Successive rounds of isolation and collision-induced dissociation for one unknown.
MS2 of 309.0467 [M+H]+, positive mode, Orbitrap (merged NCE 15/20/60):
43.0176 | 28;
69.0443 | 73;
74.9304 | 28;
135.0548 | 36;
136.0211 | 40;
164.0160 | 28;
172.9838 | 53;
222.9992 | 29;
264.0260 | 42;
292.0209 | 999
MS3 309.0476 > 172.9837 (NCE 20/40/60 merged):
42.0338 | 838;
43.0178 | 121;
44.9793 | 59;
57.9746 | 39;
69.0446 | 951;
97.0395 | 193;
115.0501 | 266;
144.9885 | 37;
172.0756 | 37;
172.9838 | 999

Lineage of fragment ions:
C12H13N4O2S2+ -(C7H8N2O)-> C5H5N2OS2+
Which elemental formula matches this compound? C12H12N4O2S2. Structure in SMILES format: Cc1nnc(SCC(=O)Nc2oc(C)c(C)c2C#N)s1. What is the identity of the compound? N-(3-cyano-4,5-dimethyl-2-furyl)-2-[(5-methyl-1,3,4-thiadiazol-2-yl)sulfanyl]acetamide.
